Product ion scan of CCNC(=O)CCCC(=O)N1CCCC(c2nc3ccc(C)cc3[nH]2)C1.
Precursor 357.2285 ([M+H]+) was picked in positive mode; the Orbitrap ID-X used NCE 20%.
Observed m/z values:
S (above 30% of base peak): 357.228 312.171 216.150 | M (5-30%): 142.086
